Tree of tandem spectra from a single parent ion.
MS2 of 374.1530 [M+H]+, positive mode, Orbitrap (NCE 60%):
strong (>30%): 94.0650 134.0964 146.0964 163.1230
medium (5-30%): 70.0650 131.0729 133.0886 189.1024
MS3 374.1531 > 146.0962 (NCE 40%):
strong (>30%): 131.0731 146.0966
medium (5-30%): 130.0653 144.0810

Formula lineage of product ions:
C19H24N3O3S+ -(C9H12N2O3S)-> C10H12N+
formula: C19H23N3O3S
smiles: Cc1cccc(C2CCCN2C(=O)NCc2ccc(S(C)(=O)=O)cc2)n1
